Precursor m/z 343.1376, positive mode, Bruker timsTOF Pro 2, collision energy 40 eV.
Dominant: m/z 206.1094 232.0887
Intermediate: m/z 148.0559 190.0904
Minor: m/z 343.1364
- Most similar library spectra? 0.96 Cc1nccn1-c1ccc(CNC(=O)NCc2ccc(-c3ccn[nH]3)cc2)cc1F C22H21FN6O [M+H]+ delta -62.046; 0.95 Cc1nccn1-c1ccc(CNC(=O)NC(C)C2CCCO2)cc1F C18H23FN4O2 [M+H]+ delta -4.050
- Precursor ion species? [M+H]+
- Molecular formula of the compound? C18H16F2N4O
- Which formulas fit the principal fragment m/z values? 232.0887 C12H11FN3O+, 206.1094 C11H13FN3+, 190.0904 C11H11FN2+
- Which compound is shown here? 3-{[3-fluoro-4-(2-methyl-1H-imidazol-1-yl)phenyl]methyl}-1-(2-fluorophenyl)urea
- SMILES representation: Cc1nccn1-c1ccc(CNC(=O)Nc2ccccc2F)cc1F
